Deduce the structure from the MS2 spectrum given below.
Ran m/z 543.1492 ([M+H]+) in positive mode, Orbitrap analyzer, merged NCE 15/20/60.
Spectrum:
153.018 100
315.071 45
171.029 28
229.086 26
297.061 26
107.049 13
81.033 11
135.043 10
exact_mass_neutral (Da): 542.1424
Which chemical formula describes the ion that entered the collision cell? C27H27O12+
What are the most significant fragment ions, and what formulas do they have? 315.071 C13H15O9+, 171.029 C7H7O5+, 153.018 C7H5O4+
Assign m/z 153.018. C7H5O4+
Neutral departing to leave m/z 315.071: C14H12O3
Which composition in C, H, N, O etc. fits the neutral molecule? C27H26O12
RDB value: 15
What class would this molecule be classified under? Phenylpropanoids and polyketides / Stilbenes
What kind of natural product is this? Shikimates and Phenylpropanoids > Stilbenoids > Monomeric stilbenes
Q: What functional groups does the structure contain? ester; phenol; alcohol; glycoside; benzene ring
Top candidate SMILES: C1(O)C(COC(=O)c2cc(O)c(O)c(O)c2)OC(Oc2ccc(C=Cc3cc(O)cc(O)c3)cc2)C(O)C1O
Which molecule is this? Resveratrol 4'-(6-galloylglucoside)
